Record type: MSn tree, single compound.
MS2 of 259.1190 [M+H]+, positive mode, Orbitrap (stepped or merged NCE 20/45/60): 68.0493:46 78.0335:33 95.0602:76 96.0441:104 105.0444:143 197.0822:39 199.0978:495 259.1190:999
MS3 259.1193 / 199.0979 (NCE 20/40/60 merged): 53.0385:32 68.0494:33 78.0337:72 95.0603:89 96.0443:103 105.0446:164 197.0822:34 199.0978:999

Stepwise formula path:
C13H15N4O2+, minus C2H4O2 gives C11H11N4+
- Top-ranked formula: C13H14N4O2
- Molecular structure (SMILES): COC(=O)C1CCn2c(nnc2-c2cccnc2)C1
